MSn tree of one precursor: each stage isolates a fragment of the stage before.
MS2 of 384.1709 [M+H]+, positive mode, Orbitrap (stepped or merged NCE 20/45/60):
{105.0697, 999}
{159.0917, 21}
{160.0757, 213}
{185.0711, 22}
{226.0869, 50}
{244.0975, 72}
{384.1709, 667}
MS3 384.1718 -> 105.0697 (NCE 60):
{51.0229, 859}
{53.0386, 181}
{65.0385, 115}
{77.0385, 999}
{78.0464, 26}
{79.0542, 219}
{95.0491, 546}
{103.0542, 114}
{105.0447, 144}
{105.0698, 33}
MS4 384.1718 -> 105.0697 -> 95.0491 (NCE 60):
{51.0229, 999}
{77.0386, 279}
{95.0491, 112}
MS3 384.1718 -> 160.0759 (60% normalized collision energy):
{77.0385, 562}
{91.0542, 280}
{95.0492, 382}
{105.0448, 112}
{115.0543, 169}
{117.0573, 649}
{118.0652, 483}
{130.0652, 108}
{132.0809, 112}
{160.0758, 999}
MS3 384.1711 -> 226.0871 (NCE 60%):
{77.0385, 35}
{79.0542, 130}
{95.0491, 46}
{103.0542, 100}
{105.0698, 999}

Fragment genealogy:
C24H22N3O2+ -(C16H13N3O2)-> C8H9+
C24H22N3O2+ -(C10H10N2)-> C14H12NO2+
Question: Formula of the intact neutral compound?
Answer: C24H21N3O2
Question: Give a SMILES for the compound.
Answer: Cc1cc(NC(=O)c2cccn(Cc3ccccc3C)c2=O)c2ccccc2n1
